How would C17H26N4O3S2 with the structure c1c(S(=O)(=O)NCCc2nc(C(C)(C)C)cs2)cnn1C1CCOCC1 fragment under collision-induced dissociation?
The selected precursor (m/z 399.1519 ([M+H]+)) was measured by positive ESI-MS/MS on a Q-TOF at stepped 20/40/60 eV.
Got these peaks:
399.153:100[C17H27N4O3S2+] 315.095:4[C12H19N4O2S2+] 249.054:4 247.058:38 215.049:17 168.084:30[C9H14NS+] 156.084:15[C8H14NS+] 155.076:14[C8H13NS+] 154.067:4[C8H12NS+] 153.061:7[C8H11NS+] 141.061:4[C7H11NS+] 140.050:5 130.991:16[C3H3N2O2S+] 121.076:5[C7H9N2+] 112.022:4[C5H6NS+] 83.049:4[C5H7O+]
